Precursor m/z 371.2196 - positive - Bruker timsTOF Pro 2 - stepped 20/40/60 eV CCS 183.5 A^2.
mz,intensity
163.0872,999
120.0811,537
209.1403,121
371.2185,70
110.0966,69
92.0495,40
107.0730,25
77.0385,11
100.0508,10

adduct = [M+H]+
fragments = 209.1403 C10H17N4O+; 163.0872 C9H11N2O+; 120.0811 C8H10N+; 110.0966 C7H12N+; 92.0495 C6H6N+
formula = C19H26N6O2
rdbe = 10
smiles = Cc1ccc(CCNC(=O)N2CCC(C3CC3)C2c2n[nH]c(=O)n2C)nc1
